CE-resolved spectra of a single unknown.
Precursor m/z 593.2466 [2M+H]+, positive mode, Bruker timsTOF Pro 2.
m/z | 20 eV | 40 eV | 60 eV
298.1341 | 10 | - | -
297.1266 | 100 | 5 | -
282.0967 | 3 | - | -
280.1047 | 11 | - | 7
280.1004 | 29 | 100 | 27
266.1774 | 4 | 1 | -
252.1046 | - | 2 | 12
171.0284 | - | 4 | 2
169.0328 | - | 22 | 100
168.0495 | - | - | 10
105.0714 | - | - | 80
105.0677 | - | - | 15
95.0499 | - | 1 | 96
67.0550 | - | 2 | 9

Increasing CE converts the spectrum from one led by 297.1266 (C14H21N2O3S+) to one led by 169.0328 (C8H9O2S+).
1. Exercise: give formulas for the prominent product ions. 297.1266 C14H21N2O3S+, 280.1004 C14H18NO3S+, 252.1046 C13H18NO2S+, 169.0328 C8H9O2S+, 105.0714 C8H9+, 95.0499 C6H7O+
2. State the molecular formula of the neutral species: C14H20N2O3S
3. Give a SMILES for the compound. CCc1ccc(S(=O)(=O)NC2CCCC2C(N)=O)cc1
4. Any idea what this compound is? 2-(4-ethylbenzenesulfonamido)cyclopentane-1-carboxamide
